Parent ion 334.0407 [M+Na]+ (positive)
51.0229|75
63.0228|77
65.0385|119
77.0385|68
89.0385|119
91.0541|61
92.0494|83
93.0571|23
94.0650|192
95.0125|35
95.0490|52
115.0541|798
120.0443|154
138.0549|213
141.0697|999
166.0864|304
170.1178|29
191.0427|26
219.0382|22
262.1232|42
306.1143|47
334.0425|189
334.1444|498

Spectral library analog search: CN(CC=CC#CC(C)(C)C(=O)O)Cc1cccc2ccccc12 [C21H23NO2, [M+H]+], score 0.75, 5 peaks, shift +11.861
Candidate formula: C13H8F3N3O3
Top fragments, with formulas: 51.0229 C4H3+
rdbe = 10
Tentative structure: COC(=O)c1cnn2c(C(F)(F)F)cc(-c3ccco3)nc12
MS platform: Orbitrap ID-X, MSn scans merged into one pseudo-MS2
Collision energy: merged NCE 20/30/40/60
